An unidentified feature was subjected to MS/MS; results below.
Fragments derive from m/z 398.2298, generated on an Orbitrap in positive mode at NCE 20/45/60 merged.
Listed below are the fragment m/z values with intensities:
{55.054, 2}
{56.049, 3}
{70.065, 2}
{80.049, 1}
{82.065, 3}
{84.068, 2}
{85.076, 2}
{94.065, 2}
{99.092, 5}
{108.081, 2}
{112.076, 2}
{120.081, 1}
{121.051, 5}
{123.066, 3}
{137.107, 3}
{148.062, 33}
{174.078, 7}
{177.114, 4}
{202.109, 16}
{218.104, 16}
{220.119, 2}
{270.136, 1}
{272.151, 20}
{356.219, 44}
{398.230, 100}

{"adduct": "[M+H]+", "formula": "C20H27N7O2", "smiles": "CC(=O)N1CCN(CC#CCOC2CCN(c3ccc4nncn4n3)CC2)CC1"}
